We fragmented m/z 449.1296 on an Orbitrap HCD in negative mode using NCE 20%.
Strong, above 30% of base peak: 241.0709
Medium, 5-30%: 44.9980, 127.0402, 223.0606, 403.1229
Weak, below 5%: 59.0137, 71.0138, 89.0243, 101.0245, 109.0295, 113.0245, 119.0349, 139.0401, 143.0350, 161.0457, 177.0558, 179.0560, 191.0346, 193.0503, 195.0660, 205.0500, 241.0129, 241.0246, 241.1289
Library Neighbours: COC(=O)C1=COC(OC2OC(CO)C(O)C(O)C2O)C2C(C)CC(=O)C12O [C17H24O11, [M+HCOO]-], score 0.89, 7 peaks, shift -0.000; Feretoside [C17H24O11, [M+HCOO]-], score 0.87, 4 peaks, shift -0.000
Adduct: [M+HCOO]-
Formula: C17H24O11
Fragments: 403.1229 C17H23O11-, 241.0709 C11H13O6-, 223.0606 C11H11O5-, 193.0503 C10H9O4-, 127.0402 C6H7O3-, 101.0245 C4H5O3-, 89.0243 C3H5O3-, 44.9980 CHO2-
Smiles: COC(=O)C1=COC(OC2OC(CO)C(O)C(O)C2O)C2C1C=CC2(O)CO
Name: Gardenoside
